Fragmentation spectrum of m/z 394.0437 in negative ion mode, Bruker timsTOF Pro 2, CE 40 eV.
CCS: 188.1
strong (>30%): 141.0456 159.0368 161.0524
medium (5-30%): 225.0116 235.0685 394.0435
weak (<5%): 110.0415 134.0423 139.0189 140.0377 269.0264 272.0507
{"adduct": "[M-H]-", "formula": "C17H15ClFN3O3S", "smiles": "COCc1c(Cl)cccc1NS(=O)(=O)c1cnn(-c2ccccc2F)c1", "name": "N-[3-chloro-2-(methoxymethyl)phenyl]-1-(2-fluorophenyl)-1H-pyrazole-4-sulfonamide"}
